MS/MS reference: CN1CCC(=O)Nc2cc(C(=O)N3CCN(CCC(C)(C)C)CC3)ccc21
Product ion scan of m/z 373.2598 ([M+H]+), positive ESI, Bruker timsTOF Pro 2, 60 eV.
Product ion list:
92.0502:13[C6H6N+] 94.0657:6[C6H8N+] 106.0659:11[C7H8N+] 117.0581:3[C8H7N+] 118.0535:6[C7H6N2+] 119.0609:4[C7H7N2+] 120.0744:4 121.0768:22[C7H9N2+] 133.0774:100[C8H9N2+] 134.0605:4[C8H8NO+] 147.0560:8[C8H7N2O+] 147.0690:3 147.0926:19[C9H11N2+] 148.0763:5[C9H10NO+] 160.0643:3[C9H8N2O+] 175.0873:20[C10H11N2O+] 203.0824:100[C11H11N2O2+]
